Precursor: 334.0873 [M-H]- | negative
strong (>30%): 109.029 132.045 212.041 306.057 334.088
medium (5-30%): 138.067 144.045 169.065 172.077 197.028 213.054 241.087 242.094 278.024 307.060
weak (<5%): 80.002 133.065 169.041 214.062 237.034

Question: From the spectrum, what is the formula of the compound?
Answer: C15H17N3O4S
Question: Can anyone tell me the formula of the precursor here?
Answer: C15H16N3O4S-
Question: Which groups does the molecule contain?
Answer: sulfonamide, benzene ring
Question: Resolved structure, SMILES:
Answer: c1(NS(=O)(=O)c2cccc3c2OCCC3)cncc(OCC)n1
Question: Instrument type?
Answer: Bruker timsTOF Pro 2
Question: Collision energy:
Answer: 40 eV
Question: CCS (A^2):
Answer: 173.8
